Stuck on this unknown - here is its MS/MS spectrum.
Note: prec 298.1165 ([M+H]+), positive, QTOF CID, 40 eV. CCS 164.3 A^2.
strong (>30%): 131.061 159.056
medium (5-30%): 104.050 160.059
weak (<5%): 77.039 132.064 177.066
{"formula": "C14H14F3N3O", "smiles": "Cc1ccn2cc(C(=O)N(CC(F)(F)F)C3CC3)nc2c1"}
